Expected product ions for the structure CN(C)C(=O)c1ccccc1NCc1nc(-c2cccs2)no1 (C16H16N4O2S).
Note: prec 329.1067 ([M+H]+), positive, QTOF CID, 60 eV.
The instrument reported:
77.0386 100 C6H5+
90.0336 3 C6H4N+
104.0498 27 C7H6N+
105.0337 52 C7H5O+
123.0015 2 C5H3N2S+
132.0450 96 C8H6NO+
145.0402 3 C8H5N2O+
168.0683 7
169.0762 3
194.0721 26
222.0669 4
223.0745 7
